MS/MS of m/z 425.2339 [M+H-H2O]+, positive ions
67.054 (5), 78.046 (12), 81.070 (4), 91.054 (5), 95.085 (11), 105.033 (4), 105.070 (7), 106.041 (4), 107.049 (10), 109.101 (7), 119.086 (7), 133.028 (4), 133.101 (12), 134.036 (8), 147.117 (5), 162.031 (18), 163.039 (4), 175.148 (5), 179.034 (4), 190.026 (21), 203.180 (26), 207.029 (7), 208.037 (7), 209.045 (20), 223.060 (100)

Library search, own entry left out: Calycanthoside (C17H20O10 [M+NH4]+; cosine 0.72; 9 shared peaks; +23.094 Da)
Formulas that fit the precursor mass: C19H32ClFN8O (+0.1 ppm), C27H30N4O2 (+0.7 ppm), C21H37F3O4S (+1.6 ppm), C23H39Cl2F3 (-2.0 ppm), C26H34O6 (+3.7 ppm); 57 CHNOPSFCl formulas within 5 ppm
Formula: C26H34O6
Compound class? Phenylpropanoids and polyketides / Coumarins and derivatives
Compound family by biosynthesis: Shikimates and Phenylpropanoids > Coumarins > Simple coumarins
Please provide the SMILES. COc1cc2ccc(=O)oc2c(OC)c1OCC1C(C)=CCC2C(C)(C)C(O)CCC12C
Has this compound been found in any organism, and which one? Achillea pseudopectinata, Achillea ochroleuca
Instrument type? Orbitrap ID-X, MSn scans merged into one pseudo-MS2
Energy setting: NCE 15/20/40/60 merged
